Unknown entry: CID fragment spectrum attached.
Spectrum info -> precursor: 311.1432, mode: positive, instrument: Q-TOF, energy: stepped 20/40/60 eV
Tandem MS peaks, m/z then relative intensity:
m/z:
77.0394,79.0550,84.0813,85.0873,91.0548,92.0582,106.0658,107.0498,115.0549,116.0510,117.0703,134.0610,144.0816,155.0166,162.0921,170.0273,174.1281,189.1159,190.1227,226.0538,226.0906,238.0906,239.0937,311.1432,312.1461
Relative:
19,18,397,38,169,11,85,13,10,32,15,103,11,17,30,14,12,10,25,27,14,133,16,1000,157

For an [M+H]+ ion, the uncharged species has mass 311.1432 - 1.0073 = 310.1359 Da.
Mass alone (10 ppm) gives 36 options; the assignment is C15H22N2O3S, error +2.6 ppm, RDBE 6.
Top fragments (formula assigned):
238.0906 C12H16NO2S+, loss of C3H7NO
134.0610 C8H8NO+, loss of C7H15NO2S
116.0510 C8H6N+, loss of C7H17NO3S
106.0658 C7H8N+, loss of C8H15NO3S
91.0548 C7H7+, loss of C8H16N2O3S; benzyl/tropylium
84.0813 C5H10N+, loss of C10H13NO3S; tetrahydropyridinium (piperidine type)
Here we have N-{[3-(piperidine-1-sulfonyl)phenyl]methyl}propanamide, C15H22N2O3S, whose SMILES is CCC(=O)NCc1cccc(S(=O)(=O)N2CCCCC2)c1.
